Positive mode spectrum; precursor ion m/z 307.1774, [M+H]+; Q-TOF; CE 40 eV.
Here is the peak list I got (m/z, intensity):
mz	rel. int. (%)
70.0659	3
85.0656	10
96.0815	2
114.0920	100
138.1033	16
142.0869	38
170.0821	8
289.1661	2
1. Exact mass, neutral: 306.1692
2. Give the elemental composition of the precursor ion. C15H23N4O3+
3. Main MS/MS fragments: 142.0869 C7H12NO2+, 138.1033 C7H12N3+, 114.0920 C6H12NO+
4. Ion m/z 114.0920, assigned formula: C6H12NO+
5. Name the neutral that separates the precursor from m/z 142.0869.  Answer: C8H11N3O
6. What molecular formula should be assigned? C15H22N4O3
7. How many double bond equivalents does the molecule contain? 7
8. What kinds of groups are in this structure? amide, lactam, alcohol, pyrazole
9. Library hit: 2-(3-hydroxy-2-oxoazepan-1-yl)-N-{4H,5H,6H,7H-pyrazolo[1,5-a]pyridin-2-yl}acetamide
10. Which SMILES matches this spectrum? C1CCCc2cc(NC(=O)CN3CCCCC(O)C3=O)nn21
